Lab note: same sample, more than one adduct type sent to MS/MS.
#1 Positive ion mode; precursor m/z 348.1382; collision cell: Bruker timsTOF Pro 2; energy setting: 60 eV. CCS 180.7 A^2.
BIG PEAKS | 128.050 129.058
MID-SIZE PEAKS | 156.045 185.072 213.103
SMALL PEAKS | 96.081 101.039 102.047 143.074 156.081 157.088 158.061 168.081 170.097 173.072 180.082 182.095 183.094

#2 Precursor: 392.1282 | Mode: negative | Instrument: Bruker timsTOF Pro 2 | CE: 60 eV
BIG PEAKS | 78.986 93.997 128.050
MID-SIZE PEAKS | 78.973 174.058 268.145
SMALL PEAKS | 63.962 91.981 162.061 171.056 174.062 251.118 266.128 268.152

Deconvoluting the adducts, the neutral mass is 347.1309 from 348.1382 as [M+H]+, 347.1300 from 392.1282 as [M+HCOO]-.
FORMULA: C17H21N3O3S
FRAGMENTS: from the [M+H]+ precursor, 213.103 C13H13N2O+; 185.072 C11H9N2O+; 156.045 C10H6NO+; 129.058 C9H7N+; 128.050 C9H6N+
SMILES: CS(=O)(=O)N1CCC(CNC(=O)c2ccc3ncccc3c2)CC1
NAME: N-[(1-methanesulfonylpiperidin-4-yl)methyl]quinoline-6-carboxamide
